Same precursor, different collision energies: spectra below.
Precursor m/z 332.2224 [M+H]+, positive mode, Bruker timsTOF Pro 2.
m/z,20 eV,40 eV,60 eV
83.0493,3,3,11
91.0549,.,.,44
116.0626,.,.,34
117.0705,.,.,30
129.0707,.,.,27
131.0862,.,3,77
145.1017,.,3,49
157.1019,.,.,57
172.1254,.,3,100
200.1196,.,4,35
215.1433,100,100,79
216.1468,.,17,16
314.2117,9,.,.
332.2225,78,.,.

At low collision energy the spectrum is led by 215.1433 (C15H19O+); at high energy, 172.1254 (C13H16+) takes over.
- Fragment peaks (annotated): 215.1433 C15H19O+, 200.1196 C14H16O+, 172.1254 C13H16+, 157.1019 C12H13+, 145.1017 C11H13+, 131.0862 C10H11+, 129.0707 C10H9+, 117.0705 C9H9+
- Formula: C20H29NO3
- Structure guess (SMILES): CC1(C)CCC(C)(C)c2cc(C(=O)NCC3(O)CCOC3)ccc21
